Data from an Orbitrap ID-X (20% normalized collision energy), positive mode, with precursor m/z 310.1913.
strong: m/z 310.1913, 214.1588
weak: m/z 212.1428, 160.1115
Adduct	[M+H]+
Formula	C19H23N3O
Fragments	214.1588 C15H20N+, 212.1428 C15H18N+, 160.1115 C11H14N+
Groups	tertiary amine, benzene ring, piperidine, pyrimidine
Smiles	c1cnc(OCC2CCCN(C3Cc4ccccc4C3)C2)nc1
